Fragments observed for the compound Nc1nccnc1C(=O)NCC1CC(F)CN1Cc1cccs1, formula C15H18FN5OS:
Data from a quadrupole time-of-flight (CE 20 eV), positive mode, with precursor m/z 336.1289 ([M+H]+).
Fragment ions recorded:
BIG PEAKS [> 30 %] | 97.011 336.129
MID-SIZE PEAKS [5–30 %] | 252.126
SMALL PEAKS [≤ 5 %] | 238.110
